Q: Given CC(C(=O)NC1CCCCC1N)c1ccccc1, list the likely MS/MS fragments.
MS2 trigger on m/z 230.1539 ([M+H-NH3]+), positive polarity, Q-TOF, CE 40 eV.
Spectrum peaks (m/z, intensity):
{mz 77.0386 rel 9 / mz 79.0542 rel 16 / mz 81.0696 rel 19 / mz 98.0965 rel 17 / mz 103.0542 rel 7 / mz 105.0701 rel 100 / mz 150.0917 rel 2}
Collision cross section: 151.6
